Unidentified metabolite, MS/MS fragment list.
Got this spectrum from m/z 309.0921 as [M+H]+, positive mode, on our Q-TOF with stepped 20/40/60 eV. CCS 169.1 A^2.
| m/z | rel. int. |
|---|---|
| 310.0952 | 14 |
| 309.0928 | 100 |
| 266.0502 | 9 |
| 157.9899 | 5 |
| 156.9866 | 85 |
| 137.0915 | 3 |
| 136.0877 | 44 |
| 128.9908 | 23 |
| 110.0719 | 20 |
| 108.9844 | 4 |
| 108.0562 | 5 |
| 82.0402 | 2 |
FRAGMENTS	266.0502 C12H10ClFN3O+, 156.9866 C7H3ClFO+, 128.9908 C6H3ClF+
FORMULA	C14H14ClFN4O
RDBE	9
GROUPS	amide, benzene ring, aryl fluoride, aryl chloride
SMILES	CC(NC(=O)c1ccc(F)cc1Cl)c1nnc2n1CCC2
